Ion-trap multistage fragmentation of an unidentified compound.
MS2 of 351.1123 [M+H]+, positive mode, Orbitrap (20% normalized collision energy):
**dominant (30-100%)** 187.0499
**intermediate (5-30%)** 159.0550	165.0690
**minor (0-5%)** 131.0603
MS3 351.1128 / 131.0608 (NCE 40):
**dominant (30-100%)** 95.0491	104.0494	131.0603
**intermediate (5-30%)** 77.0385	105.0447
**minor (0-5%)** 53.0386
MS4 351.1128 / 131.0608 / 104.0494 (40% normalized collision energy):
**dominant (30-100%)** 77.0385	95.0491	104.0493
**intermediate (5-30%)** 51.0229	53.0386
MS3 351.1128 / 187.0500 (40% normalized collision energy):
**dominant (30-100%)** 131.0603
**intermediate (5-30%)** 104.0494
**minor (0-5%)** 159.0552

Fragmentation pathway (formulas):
C15H19N4O4S+, minus C7H12N2O4S gives C8H7N2+, minus CHN gives C7H6N+
C15H19N4O4S+, minus C5H12N2O2S gives C10H7N2O2+
Q: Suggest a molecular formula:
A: C15H18N4O4S
Q: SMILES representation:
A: c1nc2ccccc2n(CC(=O)N2CCN(S(C)(=O)=O)CC2)c1=O
